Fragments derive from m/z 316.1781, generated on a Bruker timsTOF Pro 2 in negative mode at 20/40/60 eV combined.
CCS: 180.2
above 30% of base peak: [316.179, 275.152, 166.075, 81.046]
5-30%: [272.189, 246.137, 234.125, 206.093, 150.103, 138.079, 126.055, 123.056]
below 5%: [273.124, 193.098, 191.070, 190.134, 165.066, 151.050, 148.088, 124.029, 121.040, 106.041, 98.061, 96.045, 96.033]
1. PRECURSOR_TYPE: [M-H]-
2. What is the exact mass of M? 317.1852
3. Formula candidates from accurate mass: C16H23N5O2 (+0.6 ppm), C13H24FN5O3 (-3.0 ppm), C15H27NO6 (+4.9 ppm), C10H25F2N5O4 (-6.6 ppm), C16H28FNO2S (+9.1 ppm); 15 CHNOPSFCl formulas within 10 ppm
4. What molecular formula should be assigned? C16H23N5O2
5. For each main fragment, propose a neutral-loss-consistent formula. 275.152 C14H19N4O2-, 272.189 C15H22N5-, 234.125 C12H16N3O2-, 150.103 C8H12N3-, 81.046 C4H5N2-
6. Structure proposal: Cc1cnn(C2CCN(C(=O)Nc3c(C)noc3C(C)C)C2)c1
